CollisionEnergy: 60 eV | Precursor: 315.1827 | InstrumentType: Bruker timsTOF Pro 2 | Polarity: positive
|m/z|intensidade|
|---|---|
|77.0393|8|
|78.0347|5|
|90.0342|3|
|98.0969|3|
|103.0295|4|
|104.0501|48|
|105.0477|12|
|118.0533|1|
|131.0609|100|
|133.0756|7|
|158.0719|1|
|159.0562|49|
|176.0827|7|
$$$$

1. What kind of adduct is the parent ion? [M+H]+
2. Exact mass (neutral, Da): 314.1743
3. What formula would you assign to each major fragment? 159.0562 C9H7N2O+; 131.0609 C8H7N2+; 104.0501 C7H6N+
4. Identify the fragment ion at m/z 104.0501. C7H6N+
5. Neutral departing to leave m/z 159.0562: C8H16N2O
6. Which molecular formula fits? C17H22N4O2
7. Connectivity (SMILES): CC(=O)N1CCC(CNC(=O)c2ccn3c(C)cnc3c2)CC1
